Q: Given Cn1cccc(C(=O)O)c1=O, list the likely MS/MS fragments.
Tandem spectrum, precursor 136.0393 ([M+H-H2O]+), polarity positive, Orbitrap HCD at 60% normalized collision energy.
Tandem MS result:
42.0337 201
51.0227 287
53.0383 999
55.0175 45
56.0491 40
65.0257 218
65.0382 39
66.0335 72
67.0175 84
78.0334 294
80.0490 147
93.0205 51
96.0440 204
108.0440 156
